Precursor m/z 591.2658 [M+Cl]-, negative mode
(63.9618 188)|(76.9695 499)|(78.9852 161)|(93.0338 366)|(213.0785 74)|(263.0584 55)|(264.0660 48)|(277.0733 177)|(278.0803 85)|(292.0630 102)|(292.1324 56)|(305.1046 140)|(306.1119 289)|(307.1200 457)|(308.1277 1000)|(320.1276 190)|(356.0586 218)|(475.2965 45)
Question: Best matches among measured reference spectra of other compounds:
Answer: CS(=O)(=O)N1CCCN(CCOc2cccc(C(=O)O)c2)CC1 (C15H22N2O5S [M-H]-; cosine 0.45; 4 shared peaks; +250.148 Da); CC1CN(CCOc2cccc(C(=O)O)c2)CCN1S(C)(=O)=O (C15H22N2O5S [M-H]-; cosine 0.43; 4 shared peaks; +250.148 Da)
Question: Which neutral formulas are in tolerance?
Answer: C31H44N2O5S (-1.2 ppm), C31H41F5O3 (-2.1 ppm), C28H54Cl2O2S2 (+3.9 ppm), C23H45FN4O8S (+3.9 ppm), C25H42F2N8S2 (+4.0 ppm); 141 CHNOPSFCl formulas within 5 ppm
Question: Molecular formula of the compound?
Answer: C31H44N2O5S
Question: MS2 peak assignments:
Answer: 475.2965 C30H39N2O3-; 356.0586 C18H14NO5S-; 63.9618 O2S-
Question: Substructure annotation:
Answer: ketone, tertiary amine, aniline nitrogen, sulfonamide, benzene ring, furan
Question: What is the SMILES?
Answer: CCCCc1oc2ccc(NS(C)(=O)=O)cc2c1C(=O)c1ccc(OCCCN(CCCC)CCCC)cc1
Question: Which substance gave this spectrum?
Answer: Dronedarone
Question: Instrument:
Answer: Orbitrap ID-X
Question: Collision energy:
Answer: NCE 60
